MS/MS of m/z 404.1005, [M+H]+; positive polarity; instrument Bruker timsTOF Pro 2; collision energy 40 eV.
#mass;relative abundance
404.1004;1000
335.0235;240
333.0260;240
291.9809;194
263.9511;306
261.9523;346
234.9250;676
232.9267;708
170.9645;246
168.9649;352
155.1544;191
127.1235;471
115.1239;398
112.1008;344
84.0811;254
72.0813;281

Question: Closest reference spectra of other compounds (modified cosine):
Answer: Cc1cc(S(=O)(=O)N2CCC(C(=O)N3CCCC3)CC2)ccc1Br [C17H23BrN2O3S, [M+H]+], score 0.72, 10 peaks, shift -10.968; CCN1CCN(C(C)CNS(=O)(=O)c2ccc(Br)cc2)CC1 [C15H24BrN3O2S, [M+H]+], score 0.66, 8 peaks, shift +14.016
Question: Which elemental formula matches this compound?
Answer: C16H26BrN3O2S
Question: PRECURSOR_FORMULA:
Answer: C16H27BrN3O2S+
Question: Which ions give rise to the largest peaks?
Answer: 261.9523 C8H9BrNO2S+, 232.9267 C7H6BrO2S+, 168.9649 C7H6Br+, 127.1235 C7H15N2+, 115.1239 C6H15N2+, 112.1008 C6H12N2+, 84.0811 C5H10N+, 72.0813 C4H10N+
Question: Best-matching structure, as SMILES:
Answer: c1(C)cc(S(=O)(=O)NCCCN2CCN(CC)CC2)ccc1Br
